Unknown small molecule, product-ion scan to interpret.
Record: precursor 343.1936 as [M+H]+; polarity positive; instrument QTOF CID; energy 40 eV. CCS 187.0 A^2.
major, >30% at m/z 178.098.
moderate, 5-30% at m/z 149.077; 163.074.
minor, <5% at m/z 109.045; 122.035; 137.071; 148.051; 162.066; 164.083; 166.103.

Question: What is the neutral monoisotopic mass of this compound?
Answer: 342.1856
Question: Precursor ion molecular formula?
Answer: C19H24FN4O+
Question: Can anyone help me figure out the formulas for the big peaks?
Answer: 178.098 C9H12N3O+; 163.074 C8H9N3O+; 149.077 C10H10F+
Question: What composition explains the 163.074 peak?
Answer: C8H9N3O+
Question: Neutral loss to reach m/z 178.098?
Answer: C10H12FN
Question: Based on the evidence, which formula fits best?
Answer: C19H23FN4O
Question: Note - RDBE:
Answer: 10
Question: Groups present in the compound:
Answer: urea, benzene ring, pyrrolidine, pyrimidine, aryl fluoride
Question: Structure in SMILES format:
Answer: CC(C)(C)c1ncc(NC(=O)N2CCCC2c2cccc(F)c2)cn1
